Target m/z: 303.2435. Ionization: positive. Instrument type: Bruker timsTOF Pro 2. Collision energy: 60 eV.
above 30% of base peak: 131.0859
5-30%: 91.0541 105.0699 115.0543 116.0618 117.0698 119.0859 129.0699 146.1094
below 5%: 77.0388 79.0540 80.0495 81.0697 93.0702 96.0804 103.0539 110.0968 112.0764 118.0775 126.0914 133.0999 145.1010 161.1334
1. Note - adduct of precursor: [M+H]+
2. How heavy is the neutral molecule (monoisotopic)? 302.2358
3. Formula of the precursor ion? C19H31N2O+
4. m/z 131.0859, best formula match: C10H11+
5. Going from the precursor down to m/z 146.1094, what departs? C8H17N2O
6. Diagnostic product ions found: 91.0541 = benzyl/tropylium
7. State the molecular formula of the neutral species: C19H30N2O
8. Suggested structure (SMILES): CC(C)(C)c1ccc(CCN2CCCC(CC(N)=O)C2)cc1
